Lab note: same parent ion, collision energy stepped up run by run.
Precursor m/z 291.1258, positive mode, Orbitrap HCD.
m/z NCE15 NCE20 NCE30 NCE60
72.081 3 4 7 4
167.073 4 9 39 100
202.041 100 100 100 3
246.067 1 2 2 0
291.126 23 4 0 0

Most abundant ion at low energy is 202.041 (C12H9ClN+); at high energy it is 167.073 (C12H9N+).
Adduct: [M+H]+
Fragments: 202.041 C12H9ClN+; 167.073 C12H9N+
Formula: C16H19ClN2O
Smiles: c1cccnc1C(OCCN(C)C)c1ccc(Cl)cc1
Name: carbinoxamine
